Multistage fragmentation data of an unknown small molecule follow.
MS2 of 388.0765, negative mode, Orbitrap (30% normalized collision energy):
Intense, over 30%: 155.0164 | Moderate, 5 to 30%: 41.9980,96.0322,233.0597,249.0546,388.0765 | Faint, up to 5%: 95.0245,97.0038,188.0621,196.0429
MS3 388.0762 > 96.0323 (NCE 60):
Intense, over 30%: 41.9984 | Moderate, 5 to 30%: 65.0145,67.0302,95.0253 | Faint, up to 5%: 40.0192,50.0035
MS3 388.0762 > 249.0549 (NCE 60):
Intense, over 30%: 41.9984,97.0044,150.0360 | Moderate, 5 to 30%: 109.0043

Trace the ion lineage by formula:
C18H15FN3O4S- -(C14H11FNO3S)-> C4H4N2O-
- The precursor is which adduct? [M-H]-
- Predicted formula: C18H16FN3O4S
- Structure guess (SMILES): Cc1ccc(S(=O)(=O)n2ccn(CC(=O)Nc3cccc(F)c3)c2=O)cc1
